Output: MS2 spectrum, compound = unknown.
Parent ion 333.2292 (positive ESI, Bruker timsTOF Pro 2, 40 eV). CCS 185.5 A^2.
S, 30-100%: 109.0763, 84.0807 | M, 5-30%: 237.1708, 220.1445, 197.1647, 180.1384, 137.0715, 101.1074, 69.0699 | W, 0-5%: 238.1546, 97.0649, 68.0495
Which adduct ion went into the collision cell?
[M+H]+
How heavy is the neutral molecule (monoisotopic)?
332.2212
Which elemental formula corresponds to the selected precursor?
C18H29N4O2+
Peak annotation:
220.1445 C12H18N3O+, 109.0763 C6H9N2+, 84.0807 C5H10N+
Write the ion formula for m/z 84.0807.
C5H10N+
If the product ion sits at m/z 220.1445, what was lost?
C6H11NO
Characteristic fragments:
84.0807 = tetrahydropyridinium (piperidine type)
Top-ranked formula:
C18H28N4O2
Note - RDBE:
7
Substructures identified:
amide; piperidine; pyrazole
SMILES:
Cc1n[nH]c(C)c1CC(=O)N1CCCC(NC(=O)C2CCCC2)C1
